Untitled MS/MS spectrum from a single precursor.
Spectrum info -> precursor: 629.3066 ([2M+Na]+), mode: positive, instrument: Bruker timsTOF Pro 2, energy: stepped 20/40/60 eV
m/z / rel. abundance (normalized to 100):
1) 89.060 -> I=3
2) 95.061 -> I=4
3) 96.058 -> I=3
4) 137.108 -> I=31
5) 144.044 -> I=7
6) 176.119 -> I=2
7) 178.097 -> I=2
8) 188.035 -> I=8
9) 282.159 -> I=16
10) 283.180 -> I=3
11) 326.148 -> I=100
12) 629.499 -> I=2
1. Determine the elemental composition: C16H21N3O3
2. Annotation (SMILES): Cc1nn(C(C)C)cc1CN1CCc2occc2C1C(=O)O
